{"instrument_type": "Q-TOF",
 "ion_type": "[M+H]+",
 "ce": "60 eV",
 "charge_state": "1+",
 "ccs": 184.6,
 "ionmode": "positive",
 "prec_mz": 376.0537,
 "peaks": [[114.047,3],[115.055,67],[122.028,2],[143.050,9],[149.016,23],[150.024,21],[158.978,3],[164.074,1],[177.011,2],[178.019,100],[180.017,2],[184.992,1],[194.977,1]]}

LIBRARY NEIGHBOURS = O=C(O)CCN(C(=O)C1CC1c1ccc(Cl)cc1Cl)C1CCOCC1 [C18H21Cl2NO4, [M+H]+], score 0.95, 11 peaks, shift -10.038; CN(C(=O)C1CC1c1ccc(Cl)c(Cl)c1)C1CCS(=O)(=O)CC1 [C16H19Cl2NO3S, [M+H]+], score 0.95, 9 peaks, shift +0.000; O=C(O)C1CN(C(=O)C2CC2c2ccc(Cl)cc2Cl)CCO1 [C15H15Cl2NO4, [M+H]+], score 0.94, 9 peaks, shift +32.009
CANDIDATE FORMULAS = C16H19Cl2NO3S (+0.4 ppm), C13H15FN3O5PS (+2.7 ppm), C14H16Cl2FN5S (-6.2 ppm), C11H15ClN7O2PS (+8.0 ppm), C10H8ClF6N7 (+8.1 ppm); 167 CHNOPSFCl formulas within 10 ppm
FORMULA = C16H19Cl2NO3S
FRAGMENTS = 150.024 C4H8NO3S+; 149.016 C9H6Cl+; 115.055 C9H7+
SMILES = CC1CCN(C(=O)C2CC2c2ccc(Cl)c(Cl)c2)CCS1(=O)=O
